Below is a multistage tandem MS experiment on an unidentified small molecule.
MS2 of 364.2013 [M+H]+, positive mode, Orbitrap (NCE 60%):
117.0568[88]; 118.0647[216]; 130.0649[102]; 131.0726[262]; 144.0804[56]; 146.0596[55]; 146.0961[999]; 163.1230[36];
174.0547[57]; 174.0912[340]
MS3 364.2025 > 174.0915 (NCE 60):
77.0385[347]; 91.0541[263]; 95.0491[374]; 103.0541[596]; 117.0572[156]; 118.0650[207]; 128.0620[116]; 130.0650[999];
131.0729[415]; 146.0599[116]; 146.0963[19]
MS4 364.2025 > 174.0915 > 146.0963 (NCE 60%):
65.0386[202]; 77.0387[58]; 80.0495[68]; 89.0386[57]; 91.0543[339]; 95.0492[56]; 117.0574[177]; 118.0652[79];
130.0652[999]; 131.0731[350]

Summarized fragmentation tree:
C22H26N3O2+ -(C11H14N2O)-> C11H12NO+ -(CO)-> C10H12N+
Formula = C22H25N3O2
Smiles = CCOc1cccc2[nH]cc(CC(=O)NCC3(c4ccccn4)CCC3)c12
Name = 2-(4-ethoxy-1H-indol-3-yl)-N-{[1-(pyridin-2-yl)cyclobutyl]methyl}acetamide
